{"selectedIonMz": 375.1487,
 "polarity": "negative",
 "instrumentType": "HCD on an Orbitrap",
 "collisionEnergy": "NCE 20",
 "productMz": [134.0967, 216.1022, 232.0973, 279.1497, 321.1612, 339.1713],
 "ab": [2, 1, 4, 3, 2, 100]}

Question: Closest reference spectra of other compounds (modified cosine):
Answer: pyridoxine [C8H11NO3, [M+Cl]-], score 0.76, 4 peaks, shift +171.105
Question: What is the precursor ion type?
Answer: [M+Cl]-
Question: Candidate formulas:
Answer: C13H24N8OS (-0.2 ppm), C14H30Cl2N4O (-1.1 ppm), C20H24N2O3 (+1.8 ppm), C18H29O4P (-3.1 ppm), C16H28F3O2P (+4.1 ppm); 20 CHNOPSFCl formulas within 5 ppm
Question: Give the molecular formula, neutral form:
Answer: C20H24N2O3
Question: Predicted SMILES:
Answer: CCc1cccc(C)c1NC(=O)CC(NCc1ccccc1)C(=O)O
Question: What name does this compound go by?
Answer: 2-(benzylamino)-4-((2-ethyl-6-methylphenyl)amino)-4-oxobutanoic acid
